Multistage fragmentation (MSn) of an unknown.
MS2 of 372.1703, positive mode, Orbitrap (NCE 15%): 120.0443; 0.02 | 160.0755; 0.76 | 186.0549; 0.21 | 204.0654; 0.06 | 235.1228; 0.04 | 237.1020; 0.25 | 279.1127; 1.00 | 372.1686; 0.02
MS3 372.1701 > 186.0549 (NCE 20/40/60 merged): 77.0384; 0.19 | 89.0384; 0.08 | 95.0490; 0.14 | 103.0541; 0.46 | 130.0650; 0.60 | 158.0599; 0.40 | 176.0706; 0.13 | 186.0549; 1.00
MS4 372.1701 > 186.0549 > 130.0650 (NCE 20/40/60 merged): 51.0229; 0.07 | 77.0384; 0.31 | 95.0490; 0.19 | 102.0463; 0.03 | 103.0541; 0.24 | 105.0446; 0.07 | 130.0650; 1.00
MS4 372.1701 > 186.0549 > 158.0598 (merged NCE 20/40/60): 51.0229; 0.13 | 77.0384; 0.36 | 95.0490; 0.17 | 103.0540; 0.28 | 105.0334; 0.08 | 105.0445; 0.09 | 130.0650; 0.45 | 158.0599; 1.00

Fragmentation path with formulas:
C23H22N3O2+ -(C12H14N2)-> C11H8NO2+ -(C2O2)-> C9H8N+
C23H22N3O2+ -(C12H14N2)-> C11H8NO2+ -(CO)-> C10H8NO+
1. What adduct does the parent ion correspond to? [M+H]+
2. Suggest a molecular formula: C23H21N3O2
3. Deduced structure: CC1(CC(=O)Nc2ccccc2)Nc2ccccc2C(=O)N1c1ccccc1
